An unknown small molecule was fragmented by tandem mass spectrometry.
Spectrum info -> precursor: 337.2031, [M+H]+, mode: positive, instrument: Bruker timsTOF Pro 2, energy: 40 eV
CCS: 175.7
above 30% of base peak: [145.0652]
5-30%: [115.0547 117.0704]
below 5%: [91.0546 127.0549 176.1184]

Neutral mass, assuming [M+H]+: 337.2031 - 1.0073 = 336.1958 Da.
Candidates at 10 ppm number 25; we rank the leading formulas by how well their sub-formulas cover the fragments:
C17H25FN4O2 -1.0 ppm, 100%
C20H24N4O +2.4 ppm, 100%
C13H21FN10 +7.0 ppm, 100%
Both C20H24N4O and C13H21FN10 account for the product ions equally. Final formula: C20H24N4O (+2.4 ppm, RDBE 11).
The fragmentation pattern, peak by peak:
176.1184 C10H14N3+, loss of C10H11NO
145.0652 C10H9O+, loss of C10H16N4
117.0704 C9H9+, loss of C11H16N4O
115.0547 C9H7+, loss of C11H18N4O
91.0546 C7H7+, loss of C13H18N4O; benzyl/tropylium
Here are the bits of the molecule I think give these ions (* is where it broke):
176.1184 *C1CCCN(c2ccc(C)nn2)C1
145.0652 *CC1=Cc2ccccc2OC1
ID: Cc1ccc(N2CCCC(NCC3=Cc4ccccc4OC3)C2)nn1  FORMULA: C20H24N4O
